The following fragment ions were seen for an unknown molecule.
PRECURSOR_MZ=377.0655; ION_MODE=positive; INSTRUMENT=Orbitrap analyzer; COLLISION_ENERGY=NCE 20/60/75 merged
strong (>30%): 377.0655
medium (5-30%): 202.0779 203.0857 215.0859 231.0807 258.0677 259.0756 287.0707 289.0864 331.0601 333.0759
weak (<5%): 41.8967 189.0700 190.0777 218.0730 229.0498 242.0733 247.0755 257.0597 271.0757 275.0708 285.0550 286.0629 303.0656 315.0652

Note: [M+H]+ assumed; M = 377.0655 - 1.0073 = 376.0582 Da.
Got 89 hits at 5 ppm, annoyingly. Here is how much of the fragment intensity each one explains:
C10H16F3N4O4PS +0.1 ppm, 95%
C21H12O7 -0.2 ppm, 98%
C13H13F5O7 +0.2 ppm, 96%
C12H14FN4O7P -0.5 ppm, 98%
C11H10F2N6O7 +0.9 ppm, 98%
Tied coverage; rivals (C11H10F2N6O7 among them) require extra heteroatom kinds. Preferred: C21H12O7, -0.2 ppm, RDBE 16.
Annotated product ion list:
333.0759 C20H13O5+, loss of carbon dioxide (CO2)
331.0601 C20H11O5+, loss of formic acid (or H2O + CO) (CH2O2)
315.0652 C20H11O4+, loss of CH2O3
289.0864 C19H13O3+, loss of C2O4
287.0707 C19H11O3+, loss of C2H2O4
286.0629 C19H10O3+, loss of C2H3O4
271.0757 C19H11O2+, loss of C2H2O5
259.0756 C18H11O2+, loss of C3H2O5
258.0677 C18H10O2+, loss of C3H3O5
Interpreted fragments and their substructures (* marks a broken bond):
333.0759 *c1ccc2c(c1)C1(OC2=O)c2ccc(O)cc2Oc2cc(O)ccc21
331.0601 *c1ccc2c(c1)C1(OC2=O)c2ccc(O)cc2Oc2cc(O)ccc21
Compound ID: 6-Carboxyfluorescein; molecular formula C21H12O7; SMILES O=C(O)c1ccc2c(c1)C1(OC2=O)c2ccc(O)cc2Oc2cc(O)ccc21
What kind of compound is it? 1-benzopyrans
